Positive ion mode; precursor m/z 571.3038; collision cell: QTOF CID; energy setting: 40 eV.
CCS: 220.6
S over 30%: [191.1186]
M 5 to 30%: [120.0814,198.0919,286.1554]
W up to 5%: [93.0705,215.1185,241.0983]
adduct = [2M+H]+
formula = C16H19N3O2
precursor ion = C32H39N6O4+
groups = urea; benzene ring; pyridine
smiles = CCNC(=O)NCc1ccc(Cn2ccccc2=O)cc1
